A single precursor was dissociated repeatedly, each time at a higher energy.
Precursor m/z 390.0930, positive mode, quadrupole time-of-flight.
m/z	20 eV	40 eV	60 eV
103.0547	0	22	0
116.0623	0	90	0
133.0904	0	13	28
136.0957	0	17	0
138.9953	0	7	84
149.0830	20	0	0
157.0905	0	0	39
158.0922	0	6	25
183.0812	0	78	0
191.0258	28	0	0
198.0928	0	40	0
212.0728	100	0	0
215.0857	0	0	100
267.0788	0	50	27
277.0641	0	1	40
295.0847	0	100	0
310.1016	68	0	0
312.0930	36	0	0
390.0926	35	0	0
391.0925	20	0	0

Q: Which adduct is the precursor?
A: [M+H]+
Q: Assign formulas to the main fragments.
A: 212.0728 C10H14NO2S+; 198.0928 C13H12NO+; 191.0258 C11H8ClO+; 183.0812 C13H11O+; 116.0623 C9H8+; 103.0547 C8H7+
Q: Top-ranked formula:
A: C20H20ClNO3S
Q: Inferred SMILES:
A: Cc1c(CS(C)(=O)=O)cccc1NCc1ccc(-c2ccccc2Cl)o1
